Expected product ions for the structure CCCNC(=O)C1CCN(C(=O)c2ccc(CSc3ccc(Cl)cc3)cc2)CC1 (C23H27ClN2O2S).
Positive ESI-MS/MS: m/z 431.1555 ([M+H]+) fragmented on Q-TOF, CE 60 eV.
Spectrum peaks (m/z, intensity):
233.0188: 11 C13H10ClS+; 118.0416: 100; 90.0465: 84 C7H6+; 89.0386: 14 C7H5+
CCS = 205.7
